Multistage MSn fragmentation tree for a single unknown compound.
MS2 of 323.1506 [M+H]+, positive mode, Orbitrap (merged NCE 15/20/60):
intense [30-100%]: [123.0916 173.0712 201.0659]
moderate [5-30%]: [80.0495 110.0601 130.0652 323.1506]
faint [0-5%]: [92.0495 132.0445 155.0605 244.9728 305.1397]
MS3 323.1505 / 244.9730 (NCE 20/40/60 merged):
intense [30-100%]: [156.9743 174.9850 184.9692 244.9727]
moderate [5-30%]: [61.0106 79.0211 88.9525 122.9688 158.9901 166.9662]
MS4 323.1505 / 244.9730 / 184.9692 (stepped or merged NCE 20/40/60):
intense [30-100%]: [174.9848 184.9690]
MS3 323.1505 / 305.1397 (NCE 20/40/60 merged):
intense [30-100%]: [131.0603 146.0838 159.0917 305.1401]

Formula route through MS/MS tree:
C18H19N4O2+, minus H2O gives C18H17N4O+
MolecularFormula: C18H18N4O2
Please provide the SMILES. C(Cc1nc2ccccc2c(=O)[nH]1)C(=O)N(C)Cc1ccccn1
Identify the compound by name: N-methyl-3-(4-oxo-3,4-dihydroquinazolin-2-yl)-N-[(pyridin-2-yl)methyl]propanamide
